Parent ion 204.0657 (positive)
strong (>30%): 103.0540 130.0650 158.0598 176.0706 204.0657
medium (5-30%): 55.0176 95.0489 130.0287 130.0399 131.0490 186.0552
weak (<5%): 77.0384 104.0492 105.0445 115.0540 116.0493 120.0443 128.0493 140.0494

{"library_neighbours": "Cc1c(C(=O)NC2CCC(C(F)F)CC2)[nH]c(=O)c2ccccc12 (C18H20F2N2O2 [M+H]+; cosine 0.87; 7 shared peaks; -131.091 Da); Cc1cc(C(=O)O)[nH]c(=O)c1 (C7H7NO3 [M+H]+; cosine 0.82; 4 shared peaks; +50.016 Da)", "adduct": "[M+H]+", "formula": "C11H9NO3", "precursor_ion": "C11H10NO3+", "rdbe": "8", "smiles": "Cc1c(C(=O)O)[nH]c(=O)c2ccccc12", "instrument": "Orbitrap ID-X", "collision_energy": "merged NCE 20/30/60"}
